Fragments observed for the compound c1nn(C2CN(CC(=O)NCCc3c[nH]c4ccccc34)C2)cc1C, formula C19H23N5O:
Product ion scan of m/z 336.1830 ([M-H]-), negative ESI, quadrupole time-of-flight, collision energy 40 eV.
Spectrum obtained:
81.0458 100 (C4H5N2-) / 130.0655 3 (C9H8N-) / 159.0932 9 (C10H11N2-) / 193.1093 13 (C9H13N4O-) / 228.1143 14 (C13H14N3O-) / 336.1824 5 (C19H22N5O-)
CCS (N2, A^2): 179.7
